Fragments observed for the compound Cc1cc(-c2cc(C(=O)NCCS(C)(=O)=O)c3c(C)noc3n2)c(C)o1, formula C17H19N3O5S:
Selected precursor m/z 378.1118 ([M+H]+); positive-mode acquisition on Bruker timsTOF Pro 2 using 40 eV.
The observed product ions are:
298.119 373 C16H16N3O3+
272.104 503 C14H14N3O3+
271.130 207
270.125 359 C15H16N3O2+
256.109 610 C14H14N3O2+
230.101 331
229.095 323 C13H13N2O2+
228.090 294
215.081 999 C12H11N2O2+
214.074 202
213.067 198 C12H9N2O2+
210.080 373
